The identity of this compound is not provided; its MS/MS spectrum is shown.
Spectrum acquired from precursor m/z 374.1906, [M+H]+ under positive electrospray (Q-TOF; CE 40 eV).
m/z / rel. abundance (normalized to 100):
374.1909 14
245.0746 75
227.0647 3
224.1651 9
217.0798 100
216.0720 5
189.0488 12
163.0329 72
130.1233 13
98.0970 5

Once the [M+H]+ adduct is accounted for, M = 374.1906 - 1.0073 = 373.1833 Da.
Even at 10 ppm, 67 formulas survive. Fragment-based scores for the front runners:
C20H27N3O2S +2.5 ppm, 100%
C12H23N9O5 +3.0 ppm, 100%
C19H29ClFNO3 +3.5 ppm, 100%
C17H25F2N3O4 +5.4 ppm, 100%
Both C20H27N3O2S and C12H23N9O5 annotate the same product ions, yet the formula is C20H27N3O2S (+2.5 ppm, RDBE 9).
So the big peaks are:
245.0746 C13H13N2OS+, loss of C7H15NO
227.0647 C13H11N2S+, loss of C7H17NO2
224.1651 C13H22NO2+, loss of C7H6N2S
217.0798 C12H13N2S+, loss of C8H15NO2
216.0720 C12H12N2S+, loss of C8H16NO2
189.0488 C10H9N2S+, loss of C10H19NO2
163.0329 C8H7N2S+, loss of C12H21NO2
130.1233 C7H16NO+, loss of C13H12N2OS
98.0970 C6H12N+, loss of C14H16N2O2S
The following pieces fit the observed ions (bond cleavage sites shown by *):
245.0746 *C(=O)C1CCN(c2nc3ccccc3s2)CC1
224.1651 *CCC(CC*)C(=O)N1CCCC(COC)C1
217.0798 *C1CCN(c2nc3ccccc3s2)CC1
216.0720 *C1CCN(c2nc3ccccc3s2)CC1
With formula C20H27N3O2S, the structure that explains the spectrum is COCC1CCCN(C(=O)C2CCN(c3nc4ccccc4s3)CC2)C1.
